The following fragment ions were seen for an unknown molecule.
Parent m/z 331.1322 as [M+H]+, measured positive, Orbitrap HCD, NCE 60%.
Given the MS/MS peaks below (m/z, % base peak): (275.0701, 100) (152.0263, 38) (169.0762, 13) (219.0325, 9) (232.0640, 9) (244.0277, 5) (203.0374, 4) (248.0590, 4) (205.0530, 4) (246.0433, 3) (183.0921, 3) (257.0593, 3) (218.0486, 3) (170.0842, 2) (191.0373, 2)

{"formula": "C17H19ClN4O", "smiles": "CCCCOc1nnc(C)c2c(C)n(-c3ccccc3Cl)nc12"}
